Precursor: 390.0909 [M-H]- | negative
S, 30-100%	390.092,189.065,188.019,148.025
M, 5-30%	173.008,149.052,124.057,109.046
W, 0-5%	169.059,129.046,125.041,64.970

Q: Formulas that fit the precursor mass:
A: C16H17F4N3O2S (+1.1 ppm), C11H21ClF2N5O4P (-1.5 ppm), C18H15F6NO2 (-6.4 ppm), C15H25ClF3NOS2 (-9.3 ppm); 159 CHNOPSFCl formulas within 10 ppm
Q: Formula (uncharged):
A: C16H17F4N3O2S
Q: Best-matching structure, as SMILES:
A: Cc1ccc(S(=O)(=O)NCC2CCc3nc(C(F)(F)F)cn3C2)cc1F
Q: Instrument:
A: Bruker timsTOF Pro 2
Q: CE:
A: 40 eV
Q: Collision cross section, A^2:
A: 189.3
